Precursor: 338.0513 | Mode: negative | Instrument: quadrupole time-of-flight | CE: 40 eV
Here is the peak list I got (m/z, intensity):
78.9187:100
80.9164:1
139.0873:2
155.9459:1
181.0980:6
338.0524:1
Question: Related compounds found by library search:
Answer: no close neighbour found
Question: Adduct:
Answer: [M-H]-
Question: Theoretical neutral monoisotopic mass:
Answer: 339.0582
Question: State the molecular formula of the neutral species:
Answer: C14H18BrN3O2
Question: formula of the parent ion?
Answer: C14H17BrN3O2-
Question: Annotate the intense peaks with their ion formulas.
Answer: 181.0980 C9H13N2O2-, 78.9187 Br-
Question: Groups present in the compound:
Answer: amide; pyridine; aryl bromide
Question: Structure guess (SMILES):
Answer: NC(=O)CC1(NC(=O)c2ccncc2Br)CCCCC1
